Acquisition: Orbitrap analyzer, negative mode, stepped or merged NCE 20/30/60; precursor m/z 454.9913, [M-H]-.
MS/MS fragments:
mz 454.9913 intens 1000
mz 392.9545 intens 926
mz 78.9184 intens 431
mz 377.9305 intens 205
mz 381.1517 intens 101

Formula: C17H15BrClFN4O3
Smiles: Cn1cnc2c(F)c(Nc3ccc(Br)cc3Cl)c(C(=O)NOCCO)cc21
Name: Selumetinib
